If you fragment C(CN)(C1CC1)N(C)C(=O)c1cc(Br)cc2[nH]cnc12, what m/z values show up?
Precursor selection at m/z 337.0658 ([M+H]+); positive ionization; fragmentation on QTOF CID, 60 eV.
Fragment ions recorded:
116.038 (26) "C7H4N2+", 140.934 (12), 167.945 (26)
194.956 (100) "C7H4BrN2+", 222.953 (26) "C8H4BrN2O+"
Collision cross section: 177.3
